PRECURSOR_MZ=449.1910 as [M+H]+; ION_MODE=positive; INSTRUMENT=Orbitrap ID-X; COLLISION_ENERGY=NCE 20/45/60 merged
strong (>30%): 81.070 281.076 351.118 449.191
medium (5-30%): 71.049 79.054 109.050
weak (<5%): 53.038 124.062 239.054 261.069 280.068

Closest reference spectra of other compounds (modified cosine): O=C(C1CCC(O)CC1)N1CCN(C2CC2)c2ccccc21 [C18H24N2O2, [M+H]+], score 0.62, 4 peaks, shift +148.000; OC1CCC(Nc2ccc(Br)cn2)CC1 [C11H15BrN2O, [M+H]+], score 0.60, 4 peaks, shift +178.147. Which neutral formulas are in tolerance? C19H32ClF3O6 (-0.5 ppm), C21H23F3N6O2 (+0.6 ppm), C15H28N8O6S (-3.4 ppm), C18H38ClO6PS (+4.9 ppm); 101 CHNOPSFCl formulas within 5 ppm. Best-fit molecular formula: C21H23F3N6O2. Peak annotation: 351.118 C15H14F3N6O+, 261.069 C11H7F2N6+, 81.070 C6H9+, 79.054 C6H7+, 71.049 C4H7O+. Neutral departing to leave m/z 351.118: C6H10O. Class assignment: Organoheterocyclic compounds > Imidazopyrimidines > Purines and purine derivatives. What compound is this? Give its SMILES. OC1CCC(Nc2ncc3nc(Nc4c(F)cc(F)cc4F)n(C4CCOC4)c3n2)CC1. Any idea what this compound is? Tanzisertib.
